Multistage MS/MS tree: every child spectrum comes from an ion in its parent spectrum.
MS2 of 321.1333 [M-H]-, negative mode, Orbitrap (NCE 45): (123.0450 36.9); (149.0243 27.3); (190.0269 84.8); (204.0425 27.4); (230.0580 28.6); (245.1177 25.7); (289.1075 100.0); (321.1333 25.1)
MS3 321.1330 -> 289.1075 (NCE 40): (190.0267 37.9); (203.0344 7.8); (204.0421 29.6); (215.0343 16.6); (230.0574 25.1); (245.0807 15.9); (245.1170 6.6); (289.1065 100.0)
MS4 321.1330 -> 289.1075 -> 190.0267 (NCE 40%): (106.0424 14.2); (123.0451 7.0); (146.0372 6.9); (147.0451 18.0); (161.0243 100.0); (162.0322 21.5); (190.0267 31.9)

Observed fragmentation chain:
C17H21O6- -(CH4O)-> C16H17O5-
MolecularFormula:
C17H22O6
Likely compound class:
Phenylpropanoids and polyketides > Macrolides and analogues
NPClassifier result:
Polyketides; Macrolides
Compound:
11-beta-methoxycurvularin
Elucidated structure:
COC1CCCC(C)OC(=O)Cc2cc(O)cc(O)c2C(=O)C1
